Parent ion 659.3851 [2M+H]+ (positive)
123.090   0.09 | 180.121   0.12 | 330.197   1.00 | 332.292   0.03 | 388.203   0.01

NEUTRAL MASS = 329.1903
FORMULA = C19H24FN3O
FRAGMENTS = 330.197 C19H25FN3O+, 123.090 C7H11N2+
SMILES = Cc1n[nH]c(C)c1C(C)C(=O)N1CCCC1Cc1ccc(F)cc1
INSTRUMENT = Bruker timsTOF Pro 2
COLLISION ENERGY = 20/40/60 eV combined
CCS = 262.4
